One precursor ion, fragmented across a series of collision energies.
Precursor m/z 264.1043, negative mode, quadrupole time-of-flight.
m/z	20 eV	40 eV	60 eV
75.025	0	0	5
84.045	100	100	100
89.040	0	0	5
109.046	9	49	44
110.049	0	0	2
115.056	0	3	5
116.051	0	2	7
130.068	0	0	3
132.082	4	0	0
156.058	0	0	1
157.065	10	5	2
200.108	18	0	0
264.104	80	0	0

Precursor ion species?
[M-H]-
Fragment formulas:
200.108 C13H14NO-; 109.046 C7H6F-; 84.045 C4H6NO-
So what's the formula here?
C14H16FNO3
In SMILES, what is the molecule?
CC(Cc1ccccc1F)NC(=O)C1(C(=O)O)CC1
